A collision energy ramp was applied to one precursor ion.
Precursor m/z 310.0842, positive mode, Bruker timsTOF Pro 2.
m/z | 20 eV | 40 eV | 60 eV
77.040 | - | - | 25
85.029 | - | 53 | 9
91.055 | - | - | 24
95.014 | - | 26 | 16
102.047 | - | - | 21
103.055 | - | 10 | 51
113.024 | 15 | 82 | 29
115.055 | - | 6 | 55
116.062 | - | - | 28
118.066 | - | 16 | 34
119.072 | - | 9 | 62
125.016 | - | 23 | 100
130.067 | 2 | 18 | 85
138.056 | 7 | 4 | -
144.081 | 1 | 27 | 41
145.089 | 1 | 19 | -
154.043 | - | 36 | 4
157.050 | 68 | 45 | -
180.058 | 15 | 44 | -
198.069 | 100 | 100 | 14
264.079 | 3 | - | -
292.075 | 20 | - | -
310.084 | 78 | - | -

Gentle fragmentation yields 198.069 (C10H13ClNO+) as the main ion, while stronger fragmentation makes 125.016 (C7H6Cl+) the main ion.
{"adduct": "[M+H]+", "fragments": "292.075 C15H15ClNO3+; 198.069 C10H13ClNO+; 180.058 C10H11ClN+; 157.050 C7H9O4+; 154.043 C8H9ClN+; 145.089 C10H11N+; 144.081 C10H10N+; 130.067 C9H8N+", "formula": "C15H16ClNO4", "smiles": "c1ccc(Cl)c(C2CN(C(=O)C3CC3C(=O)O)CCO2)c1", "name": "2-[2-(2-chlorophenyl)morpholine-4-carbonyl]cyclopropane-1-carboxylic acid"}
